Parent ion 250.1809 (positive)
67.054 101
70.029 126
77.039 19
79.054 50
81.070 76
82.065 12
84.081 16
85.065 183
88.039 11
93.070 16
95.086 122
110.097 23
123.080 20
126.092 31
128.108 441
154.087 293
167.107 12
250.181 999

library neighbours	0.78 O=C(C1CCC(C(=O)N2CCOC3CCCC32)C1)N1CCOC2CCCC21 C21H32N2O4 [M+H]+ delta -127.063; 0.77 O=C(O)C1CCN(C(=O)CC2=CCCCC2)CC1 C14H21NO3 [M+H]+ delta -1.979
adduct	[M+H-H2O]+
neutral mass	267.1834
formula	C15H25NO3
smiles	O=C(CC1(O)CCCCC1)N1CCOC2CCCC21
name	1-[(4aR,7aS)-octahydrocyclopenta[b][1,4]oxazin-4-yl]-2-(1-hydroxycyclohexyl)ethan-1-one
instrument	Bruker timsTOF Pro 2
collision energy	20/40/60 eV combined
ccs	160.0
